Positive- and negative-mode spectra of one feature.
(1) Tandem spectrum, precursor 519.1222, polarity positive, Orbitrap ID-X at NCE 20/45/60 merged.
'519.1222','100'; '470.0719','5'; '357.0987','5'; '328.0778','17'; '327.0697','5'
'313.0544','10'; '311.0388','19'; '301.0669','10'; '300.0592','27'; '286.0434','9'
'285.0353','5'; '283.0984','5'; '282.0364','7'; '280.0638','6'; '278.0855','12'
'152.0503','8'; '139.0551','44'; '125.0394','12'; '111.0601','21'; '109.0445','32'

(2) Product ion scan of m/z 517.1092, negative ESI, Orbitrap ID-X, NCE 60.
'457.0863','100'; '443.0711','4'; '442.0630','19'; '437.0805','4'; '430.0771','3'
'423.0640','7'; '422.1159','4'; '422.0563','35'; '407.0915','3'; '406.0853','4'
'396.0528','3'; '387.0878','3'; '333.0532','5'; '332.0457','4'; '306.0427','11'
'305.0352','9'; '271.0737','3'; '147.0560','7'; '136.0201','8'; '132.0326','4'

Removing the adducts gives 518.1149 from 519.1222 as [M+H]+; 518.1165 from 517.1092 as [M-H]-.
Formula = C27H20ClFN4O4
Fragments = from the [M-H]- precursor, 457.0863 C25H15ClFN4O2-, 443.0711 C27H12ClN4O-, 437.0805 C25H14ClN4O2-, 306.0427 C17H9ClN3O-, 136.0201 C7H3FNO-
Smiles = COc1cc(Nc2ncc3c(n2)-c2ccc(Cl)cc2C(c2c(F)cccc2OC)=NC3)ccc1C(=O)O
Name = Alisertib
